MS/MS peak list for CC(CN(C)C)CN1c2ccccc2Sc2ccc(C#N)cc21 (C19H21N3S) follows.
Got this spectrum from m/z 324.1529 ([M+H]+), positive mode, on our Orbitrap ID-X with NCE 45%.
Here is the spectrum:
strong (>30%): 58.0650 100.1120
medium (5-30%): 205.0766 237.0489
